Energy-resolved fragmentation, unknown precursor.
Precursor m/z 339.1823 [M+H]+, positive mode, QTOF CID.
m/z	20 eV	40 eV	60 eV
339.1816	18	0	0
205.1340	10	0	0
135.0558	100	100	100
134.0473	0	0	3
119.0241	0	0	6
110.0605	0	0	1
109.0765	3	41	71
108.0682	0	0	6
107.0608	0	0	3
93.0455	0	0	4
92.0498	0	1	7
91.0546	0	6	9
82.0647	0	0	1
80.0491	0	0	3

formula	C19H22N4O2
smiles	Cc1cc(NC(=O)NCC2CC(=O)N(Cc3ccccc3)C2)ccn1
